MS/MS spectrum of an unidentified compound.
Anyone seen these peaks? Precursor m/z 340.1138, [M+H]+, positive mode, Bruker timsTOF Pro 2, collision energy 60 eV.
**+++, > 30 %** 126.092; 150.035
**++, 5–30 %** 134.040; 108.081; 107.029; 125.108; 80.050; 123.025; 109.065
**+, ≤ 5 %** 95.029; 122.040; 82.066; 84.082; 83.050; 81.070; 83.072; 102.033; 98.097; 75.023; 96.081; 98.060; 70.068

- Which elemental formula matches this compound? C15H18FN3O3S
- Structure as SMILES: NC(=O)CC1CCCN(S(=O)(=O)c2c[nH]c3cccc(F)c23)C1
